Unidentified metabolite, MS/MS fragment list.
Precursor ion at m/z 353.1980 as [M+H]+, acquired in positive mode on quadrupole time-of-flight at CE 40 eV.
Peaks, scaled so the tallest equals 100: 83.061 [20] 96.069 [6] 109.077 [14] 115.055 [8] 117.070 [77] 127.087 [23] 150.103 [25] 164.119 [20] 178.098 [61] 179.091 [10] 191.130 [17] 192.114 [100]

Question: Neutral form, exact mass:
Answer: 352.1899
Question: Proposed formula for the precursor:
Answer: C20H25N4O2+
Question: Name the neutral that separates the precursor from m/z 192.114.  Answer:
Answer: C10H11NO
Question: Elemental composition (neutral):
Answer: C20H24N4O2
Question: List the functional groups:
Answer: amide; lactam; benzene ring; imidazole
Question: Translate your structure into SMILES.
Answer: CN1C(=O)CCC(NC(=O)C2Cc3ccccc3C2)C1c1nccn1C
